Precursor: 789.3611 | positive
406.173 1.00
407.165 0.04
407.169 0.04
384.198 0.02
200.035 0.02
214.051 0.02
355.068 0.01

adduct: [2M+Na]+
formula: C21H25N3O4
precursor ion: C42H50N6NaO8+
name: N-(2,3-dihydro-1,4-benzodioxin-6-yl)-2-[4-(2-methoxyphenyl)piperazin-1-yl]acetamide
smiles: COc1ccccc1N1CCN(CC(=O)Nc2ccc3c(c2)OCCO3)CC1
instrument: Bruker timsTOF Pro 2
collision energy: 60 eV
ccs: 280.8
